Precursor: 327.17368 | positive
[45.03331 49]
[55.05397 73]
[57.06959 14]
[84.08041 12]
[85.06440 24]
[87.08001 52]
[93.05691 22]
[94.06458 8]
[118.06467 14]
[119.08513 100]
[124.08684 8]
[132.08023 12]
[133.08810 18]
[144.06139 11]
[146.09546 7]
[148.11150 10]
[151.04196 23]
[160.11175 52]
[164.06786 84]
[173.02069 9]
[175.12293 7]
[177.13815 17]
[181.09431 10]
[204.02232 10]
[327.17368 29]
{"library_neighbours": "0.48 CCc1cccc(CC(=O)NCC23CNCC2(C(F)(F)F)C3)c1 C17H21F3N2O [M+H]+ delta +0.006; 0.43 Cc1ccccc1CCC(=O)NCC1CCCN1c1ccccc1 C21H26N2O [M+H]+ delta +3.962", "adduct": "[M+H]+", "neutral_mass": "326.1664", "candidate_formulas": "C16H26N2O3S (0.0 ppm), C14H28F2N2S2 (+0.6 ppm), C14H28FO5P (+1.7 ppm), C9H23FN8O2S (+4.7 ppm); 19 CHNOPSFCl formulas within 5 ppm", "formula": "C16H26N2O3S", "fragments": "119.08513 C9H11+; 87.08001 C5H11O+; 55.05397 C4H7+", "smiles": "COCC(C)CS(=O)(=O)N1CCCC1CCc1ccccn1", "instrument": "Orbitrap ID-X", "collision_energy": "NCE 45%"}
